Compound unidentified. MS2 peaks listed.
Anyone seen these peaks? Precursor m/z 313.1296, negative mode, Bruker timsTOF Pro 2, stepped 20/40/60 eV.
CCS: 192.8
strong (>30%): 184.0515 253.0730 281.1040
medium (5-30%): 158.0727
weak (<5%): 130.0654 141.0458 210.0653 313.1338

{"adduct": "[M-H]-", "neutral_mass": "314.1379", "neutral_losses": "CH4O (methanol) to 281.1040", "formula": "C16H18N4O3", "smiles": "COC(=O)N1CCCC1C(=O)Nc1ccc(-c2cc[nH]n2)cc1", "name": "methyl 2-{[4-(1H-pyrazol-3-yl)phenyl]carbamoyl}pyrrolidine-1-carboxylate"}
